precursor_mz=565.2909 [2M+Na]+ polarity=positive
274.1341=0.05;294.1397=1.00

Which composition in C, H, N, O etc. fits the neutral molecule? C13H19F2N3O. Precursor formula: C26H38F4N6NaO2+. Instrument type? Bruker timsTOF Pro 2. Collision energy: 40 eV. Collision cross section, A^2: 246.0.
